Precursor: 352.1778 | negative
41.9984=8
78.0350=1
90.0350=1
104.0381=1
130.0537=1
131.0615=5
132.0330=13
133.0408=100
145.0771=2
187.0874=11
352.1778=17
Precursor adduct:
[M-H]-
Monoisotopic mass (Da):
353.1852
Empirical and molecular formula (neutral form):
C19H23N5O2
Sum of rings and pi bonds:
11
Structure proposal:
CCn1nc(C)cc1C(=O)N1CCC(n2c(=O)[nH]c3ccccc32)CC1
Instrument:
Orbitrap ID-X, MSn scans merged into one pseudo-MS2
Collision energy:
merged NCE 20/40/45/60
